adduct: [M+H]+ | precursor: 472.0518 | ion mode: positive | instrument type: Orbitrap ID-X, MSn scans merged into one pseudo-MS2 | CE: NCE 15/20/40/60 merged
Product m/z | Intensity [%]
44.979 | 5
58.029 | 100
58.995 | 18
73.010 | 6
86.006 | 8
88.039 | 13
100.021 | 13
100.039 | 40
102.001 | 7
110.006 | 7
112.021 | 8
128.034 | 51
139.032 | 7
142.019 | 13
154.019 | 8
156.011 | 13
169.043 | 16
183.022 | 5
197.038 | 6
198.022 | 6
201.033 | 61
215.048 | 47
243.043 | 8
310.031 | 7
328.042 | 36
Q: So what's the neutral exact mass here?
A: 471.0453
Q: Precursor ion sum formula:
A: C15H18N7O5S3+
Q: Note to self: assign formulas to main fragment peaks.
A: 201.033 C7H9N2O3S+, 128.034 C5H6NO3+, 58.029 C2H4NO+
Q: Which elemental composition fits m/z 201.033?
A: C7H9N2O3S+
Q: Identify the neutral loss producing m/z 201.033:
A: C8H9N5O2S2
Q: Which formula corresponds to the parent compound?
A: C15H17N7O5S3
Q: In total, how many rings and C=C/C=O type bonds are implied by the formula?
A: 11
Q: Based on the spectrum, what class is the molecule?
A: Organic acids and derivatives > Carboxylic acids and derivatives > Amino acids, peptides, and analogues
Q: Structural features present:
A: carboxylic acid; amide; lactam; methoxy; nitrile; thioether
Q: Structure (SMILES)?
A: COC1(NC(=O)CSCC#N)C(=O)N2C(C(=O)O)=C(CSc3nnnn3C)CSC21
Q: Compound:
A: cefmetazole
